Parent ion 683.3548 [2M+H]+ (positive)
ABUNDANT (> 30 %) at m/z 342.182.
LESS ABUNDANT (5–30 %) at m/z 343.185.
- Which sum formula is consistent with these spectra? C19H23N3O3
- Instrument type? Bruker timsTOF Pro 2
- Which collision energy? 20 eV
- Collision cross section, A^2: 264.4
